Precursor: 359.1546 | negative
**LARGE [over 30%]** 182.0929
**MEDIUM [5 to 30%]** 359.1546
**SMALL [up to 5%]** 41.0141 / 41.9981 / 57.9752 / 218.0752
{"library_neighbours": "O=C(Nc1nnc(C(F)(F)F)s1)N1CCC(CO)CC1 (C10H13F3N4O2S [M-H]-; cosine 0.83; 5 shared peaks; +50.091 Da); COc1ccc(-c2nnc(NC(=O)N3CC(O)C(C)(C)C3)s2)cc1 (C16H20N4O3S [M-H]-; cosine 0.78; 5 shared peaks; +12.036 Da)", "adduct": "[M-H]-", "formula": "C18H24N4O2S", "fragments": "218.0752 C11H12N3S-", "smiles": "CC(C)(c1ccccc1)c1nnc(NC(=O)N2CCCC(CO)C2)s1", "instrument": "Orbitrap ID-X", "collision_energy": "NCE 45"}
